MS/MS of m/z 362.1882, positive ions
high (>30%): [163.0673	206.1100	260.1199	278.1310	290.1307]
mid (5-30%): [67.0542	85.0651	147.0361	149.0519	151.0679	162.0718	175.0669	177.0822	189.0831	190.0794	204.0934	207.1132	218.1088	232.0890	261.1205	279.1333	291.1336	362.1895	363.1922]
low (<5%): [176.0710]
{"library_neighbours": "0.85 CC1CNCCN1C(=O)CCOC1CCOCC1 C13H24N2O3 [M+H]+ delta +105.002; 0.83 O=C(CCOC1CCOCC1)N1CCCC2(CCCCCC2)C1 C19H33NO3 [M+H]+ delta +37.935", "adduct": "[M+H]+", "formula": "C19H24FN3O3", "precursor_ion": "C19H25FN3O3+", "fragments": "290.1307 C15H17FN3O2+, 278.1310 C14H17FN3O2+, 206.1100 C11H13FN3+", "smiles": "N#Cc1c(F)cccc1N1CCN(C(=O)CCOC2CCOCC2)CC1", "instrument": "Bruker timsTOF Pro 2", "collision_energy": "stepped 20/40/60 eV", "ccs": "189.1"}
